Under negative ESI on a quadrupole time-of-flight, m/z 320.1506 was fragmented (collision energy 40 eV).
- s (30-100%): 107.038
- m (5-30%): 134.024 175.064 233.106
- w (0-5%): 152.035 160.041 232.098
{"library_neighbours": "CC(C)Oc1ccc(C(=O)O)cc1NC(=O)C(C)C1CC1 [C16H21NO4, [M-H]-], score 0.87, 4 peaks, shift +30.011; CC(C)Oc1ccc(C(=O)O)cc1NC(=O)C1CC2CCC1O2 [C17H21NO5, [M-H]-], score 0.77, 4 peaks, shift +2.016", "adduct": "[M-H]-", "formula": "C17H23NO5", "precursor_ion": "C17H22NO5-", "fragments": "233.106 C13H15NO3-, 175.064 C10H9NO2-, 134.024 C7H4NO2-, 107.038 C6H5NO-", "smiles": "CC(C)Oc1ccc(C(=O)O)cc1NC(=O)CC1CCCCO1"}
